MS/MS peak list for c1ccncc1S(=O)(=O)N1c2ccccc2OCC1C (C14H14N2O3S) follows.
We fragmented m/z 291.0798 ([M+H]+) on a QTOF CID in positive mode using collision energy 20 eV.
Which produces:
79.042 45 C5H5N+
120.081 24 C8H10N+
144.012 999 C5H6NO2S+
146.009 51
148.076 640 C9H10NO+
291.080 336 C14H15N2O3S+
Collision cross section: 161.3
